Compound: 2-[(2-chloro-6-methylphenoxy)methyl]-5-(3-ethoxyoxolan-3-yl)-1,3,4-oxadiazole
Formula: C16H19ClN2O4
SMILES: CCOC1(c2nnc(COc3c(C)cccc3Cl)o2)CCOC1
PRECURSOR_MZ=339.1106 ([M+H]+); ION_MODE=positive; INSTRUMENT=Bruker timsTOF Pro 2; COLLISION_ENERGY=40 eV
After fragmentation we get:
high [>30%] | 124.064 [C6H8N2O+] / 137.040 / 152.059 / 180.022
mid [5-30%] | 87.044 [C4H7O2+] / 109.044 / 150.011 / 155.026 [C8H8ClO+]
CCS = 175.6
